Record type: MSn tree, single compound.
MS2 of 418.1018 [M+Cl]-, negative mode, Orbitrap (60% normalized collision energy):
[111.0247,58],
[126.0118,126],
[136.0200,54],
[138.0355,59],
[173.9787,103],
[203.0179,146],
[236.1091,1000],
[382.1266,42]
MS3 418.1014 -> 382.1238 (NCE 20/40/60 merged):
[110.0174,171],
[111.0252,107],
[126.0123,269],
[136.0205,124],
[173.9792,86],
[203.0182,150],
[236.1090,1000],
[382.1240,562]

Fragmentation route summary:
C17H22ClFN3O4S- -(ClH)-> C17H21FN3O4S-
Q: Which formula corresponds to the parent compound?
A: C17H22FN3O4S
Q: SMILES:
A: CCOc1ccc(S(=O)(=O)Nc2cnn(CC3CCOCC3)c2)cc1F
